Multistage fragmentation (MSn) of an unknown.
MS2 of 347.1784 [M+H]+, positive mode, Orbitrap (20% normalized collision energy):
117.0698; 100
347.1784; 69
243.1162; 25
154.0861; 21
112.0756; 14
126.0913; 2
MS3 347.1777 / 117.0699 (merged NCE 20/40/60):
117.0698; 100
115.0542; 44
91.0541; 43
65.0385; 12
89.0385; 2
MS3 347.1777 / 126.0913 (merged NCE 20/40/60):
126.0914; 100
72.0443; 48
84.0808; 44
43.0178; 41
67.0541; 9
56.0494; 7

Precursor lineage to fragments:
C19H27N2O2S+, minus C10H18N2O2S gives C9H9+
C19H27N2O2S+, minus C12H15NOS gives C7H12NO+
FORMULA	C19H26N2O2S
SMILES	CC(=O)N1CCC(C(=O)N2CCSC(c3ccccc3)CC2)CC1
